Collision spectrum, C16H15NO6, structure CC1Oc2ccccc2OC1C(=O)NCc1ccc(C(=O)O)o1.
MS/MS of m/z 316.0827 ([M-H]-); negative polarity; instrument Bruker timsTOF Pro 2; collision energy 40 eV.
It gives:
192.066 105 C10H10NO3-
149.061 455 C9H9O2-
109.030 341 C6H5O2-
108.022 999 C6H4O2-
107.037 23 C6H5NO-
96.046 485 C5H6NO-
92.051 23 C6H6N-
Collision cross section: 176.9
